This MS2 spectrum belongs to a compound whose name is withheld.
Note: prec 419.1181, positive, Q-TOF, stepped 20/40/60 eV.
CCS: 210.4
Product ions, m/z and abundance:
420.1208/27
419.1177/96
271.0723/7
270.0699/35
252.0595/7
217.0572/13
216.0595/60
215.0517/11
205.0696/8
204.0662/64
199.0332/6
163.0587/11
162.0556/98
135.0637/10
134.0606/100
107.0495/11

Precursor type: [M+H]+. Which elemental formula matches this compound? C22H18N4O3S. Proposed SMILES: C1Oc2ccccc2N(CCC(=O)Nc2ccc(-c3cn4ccsc4n3)cc2)C1=O.
